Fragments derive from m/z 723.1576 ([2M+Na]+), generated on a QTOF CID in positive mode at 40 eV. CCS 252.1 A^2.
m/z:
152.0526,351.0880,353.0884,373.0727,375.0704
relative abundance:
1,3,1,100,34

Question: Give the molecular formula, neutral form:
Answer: C17H16ClFN2O3
Question: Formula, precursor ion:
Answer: C34H32Cl2F2N4NaO6+
Question: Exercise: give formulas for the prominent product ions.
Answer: 373.0727 C17H16ClFN2NaO3+
